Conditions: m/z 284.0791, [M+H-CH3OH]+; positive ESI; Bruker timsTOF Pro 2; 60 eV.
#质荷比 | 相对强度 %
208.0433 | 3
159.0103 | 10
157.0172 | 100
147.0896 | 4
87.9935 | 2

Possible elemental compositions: C10H20F2N3O2PS (-0.5 ppm), C13H18ClN3O4 (-1.7 ppm), C14H13F4N3O (-4.6 ppm), C9H11F2N9O2 (-7.4 ppm), C16H20Cl2FN (+7.5 ppm); 50 CHNOPSFCl formulas within 10 ppm. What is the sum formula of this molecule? C13H18ClN3O4. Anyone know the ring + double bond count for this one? 6. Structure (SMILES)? COCC1(C(=O)O)CCCN1C(=O)c1nn(C)c(C)c1Cl.
